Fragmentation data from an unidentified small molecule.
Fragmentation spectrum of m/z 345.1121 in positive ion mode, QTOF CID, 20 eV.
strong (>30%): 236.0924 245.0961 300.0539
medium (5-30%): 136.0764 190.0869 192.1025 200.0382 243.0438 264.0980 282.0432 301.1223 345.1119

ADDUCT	[M+H]+
FORMULA	C14H20N2O6S
NAME	2-{[5-(dimethylsulfamoyl)-2-ethoxyphenyl]carbamoyl}-2-methylacetic acid
SMILES	CCOc1ccc(S(=O)(=O)N(C)C)cc1NC(=O)C(C)C(=O)O
